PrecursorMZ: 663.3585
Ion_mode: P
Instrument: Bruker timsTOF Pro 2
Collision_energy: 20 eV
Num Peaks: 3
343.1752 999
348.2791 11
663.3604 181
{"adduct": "[2M+Na]+", "formula": "C16H24N4O3"}
